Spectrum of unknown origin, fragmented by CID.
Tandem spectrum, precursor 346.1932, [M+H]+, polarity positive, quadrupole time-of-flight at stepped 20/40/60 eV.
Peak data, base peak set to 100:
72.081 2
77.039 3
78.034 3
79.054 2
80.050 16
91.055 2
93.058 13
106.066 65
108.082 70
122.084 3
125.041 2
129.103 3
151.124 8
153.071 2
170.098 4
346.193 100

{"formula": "C19H24FN3O2", "smiles": "CCN(C(=O)NC(C)COc1ccccc1F)C(C)c1cccnc1"}
